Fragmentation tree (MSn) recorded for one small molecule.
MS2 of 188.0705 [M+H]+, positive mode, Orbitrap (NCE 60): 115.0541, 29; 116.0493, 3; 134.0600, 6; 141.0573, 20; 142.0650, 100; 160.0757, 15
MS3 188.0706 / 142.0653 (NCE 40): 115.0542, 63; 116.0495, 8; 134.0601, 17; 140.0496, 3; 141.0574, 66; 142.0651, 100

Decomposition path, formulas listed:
C11H10NO2+, minus CH2O2 gives C10H8N+
Top-ranked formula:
C11H9NO2
What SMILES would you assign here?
O=C(O)Cc1cccc2cccnc12
Name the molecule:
Quinolin-8-yl-acetic acid
